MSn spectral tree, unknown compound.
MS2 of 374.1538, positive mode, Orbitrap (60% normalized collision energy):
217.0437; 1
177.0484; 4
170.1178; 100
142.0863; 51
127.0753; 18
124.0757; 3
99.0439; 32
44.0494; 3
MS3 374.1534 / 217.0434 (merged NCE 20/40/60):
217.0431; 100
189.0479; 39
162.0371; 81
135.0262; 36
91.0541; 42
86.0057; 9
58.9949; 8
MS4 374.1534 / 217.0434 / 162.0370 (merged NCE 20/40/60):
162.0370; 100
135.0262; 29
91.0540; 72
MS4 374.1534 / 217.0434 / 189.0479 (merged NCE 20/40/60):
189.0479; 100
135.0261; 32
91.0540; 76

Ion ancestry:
C19H24N3O3S+, minus C8H15NO2 gives C11H9N2OS+, minus C2HNO gives C9H8NS+
C19H24N3O3S+, minus C8H15NO2 gives C11H9N2OS+, minus CO gives C10H9N2S+
{"adduct": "[M+H]+", "formula": "C19H23N3O3S", "smiles": "CCOC(=O)C1CCCN(CC(=O)Nc2nc(-c3ccccc3)cs2)C1"}
